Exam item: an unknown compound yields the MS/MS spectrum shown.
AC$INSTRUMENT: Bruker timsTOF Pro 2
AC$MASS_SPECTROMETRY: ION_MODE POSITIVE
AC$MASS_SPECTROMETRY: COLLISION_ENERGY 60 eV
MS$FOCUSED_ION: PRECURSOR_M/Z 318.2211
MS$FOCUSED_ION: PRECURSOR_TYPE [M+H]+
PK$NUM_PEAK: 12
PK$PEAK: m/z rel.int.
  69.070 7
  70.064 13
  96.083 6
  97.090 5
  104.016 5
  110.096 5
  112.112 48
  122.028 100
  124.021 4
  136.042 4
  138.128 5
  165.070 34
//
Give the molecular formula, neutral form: C15H31N3O2S
Molecular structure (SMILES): CC1CCN(CC2CCCN(CCCS(N)(=O)=O)C2)CC1
